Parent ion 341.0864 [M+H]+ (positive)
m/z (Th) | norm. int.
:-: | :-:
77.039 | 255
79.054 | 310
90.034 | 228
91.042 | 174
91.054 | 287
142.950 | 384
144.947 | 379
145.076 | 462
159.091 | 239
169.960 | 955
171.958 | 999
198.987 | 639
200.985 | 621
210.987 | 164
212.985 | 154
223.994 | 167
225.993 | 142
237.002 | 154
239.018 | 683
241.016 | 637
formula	C15H21BrN2O2
fragments	239.018 C10H12BrN2+, 198.987 C7H8BrN2+, 169.960 C6H5BrN+, 145.076 C9H9N2+, 79.054 C6H7+
smiles	Cc1nc(N2CCCC2C2COCCC2O)ccc1Br
instrument	Bruker timsTOF Pro 2
collision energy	60 eV
ccs	166.9
